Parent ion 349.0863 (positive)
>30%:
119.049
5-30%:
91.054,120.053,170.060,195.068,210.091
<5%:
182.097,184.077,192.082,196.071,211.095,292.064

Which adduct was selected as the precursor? [M+H]+. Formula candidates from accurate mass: C12H19ClF2O7 (+0.8 ppm), C21H13FO4 (-2.2 ppm), C16H16N2O5S (+3.0 ppm); 112 CHNOPSFCl formulas within 10 ppm. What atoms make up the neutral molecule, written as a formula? C16H16N2O5S. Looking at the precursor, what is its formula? C16H17N2O5S+. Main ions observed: 210.091 C14H12NO+, 119.049 C8H7O+, 91.054 C7H7+. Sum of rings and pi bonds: 10. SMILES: Cc1ccccc1C(=O)Nc1cccc(S(=O)(=O)NCC(=O)O)c1. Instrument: Bruker timsTOF Pro 2. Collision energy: 40 eV. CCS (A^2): 178.8.
